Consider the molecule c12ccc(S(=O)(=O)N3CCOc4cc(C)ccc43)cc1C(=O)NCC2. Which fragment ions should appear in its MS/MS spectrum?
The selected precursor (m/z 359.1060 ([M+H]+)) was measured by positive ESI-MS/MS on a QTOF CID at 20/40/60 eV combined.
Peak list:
m/z	abundance
148.0766	1000
120.0813	247
359.1058	147
147.0688	104
133.0530	76
91.0546	51
77.0390	41
162.9710	37
121.0652	35
107.0500	34
93.0705	32
212.0385	30
161.9772	29
118.0417	28
103.0548	25
